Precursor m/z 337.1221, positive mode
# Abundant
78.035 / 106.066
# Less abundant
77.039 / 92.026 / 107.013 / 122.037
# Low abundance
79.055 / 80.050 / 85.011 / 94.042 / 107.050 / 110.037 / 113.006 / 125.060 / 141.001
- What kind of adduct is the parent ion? [M+H]+
- Elemental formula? C16H20N2O4S
- Elemental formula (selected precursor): C16H21N2O4S+
- Peak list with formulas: 122.037 C7H6O2+; 106.066 C7H8N+; 92.026 C6H4O+; 78.035 C5H4N+; 77.039 C6H5+
- Diagnostic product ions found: 77.039 = phenyl
- Structural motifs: methoxy, sulfonamide, benzene ring, pyridine
- Can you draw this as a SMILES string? COc1cccc(OC)c1S(=O)(=O)N(C)C(C)c1ccccn1
- MS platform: Bruker timsTOF Pro 2
- Collision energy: 60 eV
- Collision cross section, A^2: 172.3
